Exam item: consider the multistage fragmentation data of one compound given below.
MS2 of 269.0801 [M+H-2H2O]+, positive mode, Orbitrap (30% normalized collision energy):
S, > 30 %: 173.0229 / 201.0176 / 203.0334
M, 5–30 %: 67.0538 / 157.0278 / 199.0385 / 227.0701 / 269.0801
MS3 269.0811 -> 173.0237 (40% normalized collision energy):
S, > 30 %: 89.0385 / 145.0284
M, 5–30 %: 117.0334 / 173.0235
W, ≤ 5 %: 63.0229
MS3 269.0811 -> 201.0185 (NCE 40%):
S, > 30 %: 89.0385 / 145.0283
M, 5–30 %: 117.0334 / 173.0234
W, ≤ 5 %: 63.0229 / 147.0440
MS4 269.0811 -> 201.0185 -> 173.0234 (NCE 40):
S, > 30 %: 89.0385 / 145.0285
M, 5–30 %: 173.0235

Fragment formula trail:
C16H13O4+ -(C6H8O)-> C10H5O3+
C16H13O4+ -(C5H8)-> C11H5O4+ -(CO)-> C10H5O3+
What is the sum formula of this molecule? C16H16O6. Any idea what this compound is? Heraclenol. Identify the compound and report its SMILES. CC(C)(O)C(O)COc1c2occc2cc2ccc(=O)oc12.
